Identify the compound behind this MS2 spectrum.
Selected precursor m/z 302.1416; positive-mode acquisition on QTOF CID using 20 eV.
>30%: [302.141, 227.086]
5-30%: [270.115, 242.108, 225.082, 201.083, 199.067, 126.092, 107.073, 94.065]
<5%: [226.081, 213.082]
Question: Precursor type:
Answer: [M+H]+
Question: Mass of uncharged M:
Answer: 301.1339
Question: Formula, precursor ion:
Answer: C15H17FN5O+
Question: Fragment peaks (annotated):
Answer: 270.115 C14H13FN5+, 201.083 C12H10FN2+, 199.067 C12H8FN2+
Question: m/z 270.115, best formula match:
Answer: C14H13FN5+
Question: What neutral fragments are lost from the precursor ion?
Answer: CH4O (methanol) to 270.115
Question: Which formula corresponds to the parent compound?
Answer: C15H16FN5O
Question: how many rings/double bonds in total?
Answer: 10
Question: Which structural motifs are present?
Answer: methoxy, aniline nitrogen, nitrile, benzene ring, pyrrolidine, aryl fluoride
Question: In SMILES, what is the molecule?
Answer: COC1CN(c2ccc(F)cc2C#N)CC1c1cn(C)nn1
